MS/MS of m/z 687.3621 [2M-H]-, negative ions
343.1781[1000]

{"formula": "C18H24N4O3", "fragments": "343.1781 C18H23N4O3-", "instrument": "Bruker timsTOF Pro 2", "collision_energy": "40 eV", "ccs": "262.5"}
